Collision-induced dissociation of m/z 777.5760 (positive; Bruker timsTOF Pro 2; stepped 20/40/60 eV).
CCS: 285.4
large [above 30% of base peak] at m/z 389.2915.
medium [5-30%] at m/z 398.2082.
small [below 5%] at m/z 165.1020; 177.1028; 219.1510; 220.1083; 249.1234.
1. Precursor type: [2M+H]+
2. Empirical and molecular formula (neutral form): C22H36N4O2
3. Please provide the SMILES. O1CCN(c2ccc(CNC(=O)NCC3CC(C)CCC3C(C)C)cn2)CC1
